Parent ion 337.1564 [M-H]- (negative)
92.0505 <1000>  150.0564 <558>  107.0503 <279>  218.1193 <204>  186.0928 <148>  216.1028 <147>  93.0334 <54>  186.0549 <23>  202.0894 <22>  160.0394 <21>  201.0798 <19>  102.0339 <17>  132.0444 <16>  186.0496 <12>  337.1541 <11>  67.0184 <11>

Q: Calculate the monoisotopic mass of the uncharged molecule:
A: 338.1630
Q: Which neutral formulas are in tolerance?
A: C20H22N2O3 (+1.9 ppm), C15H28F2N2S2 (-7.5 ppm), C16H18N8O (+9.8 ppm); 44 CHNOPSFCl formulas within 10 ppm
Q: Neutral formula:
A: C20H22N2O3
Q: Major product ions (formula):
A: 150.0564 C8H8NO2-, 107.0503 C7H7O-, 92.0505 C6H6N-
Q: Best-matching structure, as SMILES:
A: COc1cccc(C(=O)N2CCC(C(=O)Nc3ccccc3)CC2)c1
Q: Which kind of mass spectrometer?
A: Bruker timsTOF Pro 2
Q: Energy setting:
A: 40 eV
Q: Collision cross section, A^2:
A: 190.6
